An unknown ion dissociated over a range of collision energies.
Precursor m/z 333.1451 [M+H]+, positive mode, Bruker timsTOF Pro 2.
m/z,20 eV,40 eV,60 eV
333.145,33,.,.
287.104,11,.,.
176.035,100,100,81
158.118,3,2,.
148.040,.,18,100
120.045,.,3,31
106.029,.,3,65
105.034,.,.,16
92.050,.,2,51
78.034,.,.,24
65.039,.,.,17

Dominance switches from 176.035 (C9H6NO3+) to 148.040 (C8H6NO2+) across the collision energy range.
Identify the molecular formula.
C17H20N2O5
Predicted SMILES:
CCOC(=O)C1CCCN(C(=O)c2ccc3c(c2)OCC(=O)N3)C1
